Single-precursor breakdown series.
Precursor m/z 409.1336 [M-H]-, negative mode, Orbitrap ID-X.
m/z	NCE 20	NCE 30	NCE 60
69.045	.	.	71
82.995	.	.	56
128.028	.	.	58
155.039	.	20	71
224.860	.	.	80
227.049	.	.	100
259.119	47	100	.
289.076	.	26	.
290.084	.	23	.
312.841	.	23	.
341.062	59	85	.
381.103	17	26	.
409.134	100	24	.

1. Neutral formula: C21H22N4O3S
2. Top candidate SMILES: CCn1c(CNC(=O)c2ccc(OC)cc2)nnc1SCC(=O)c1ccccc1
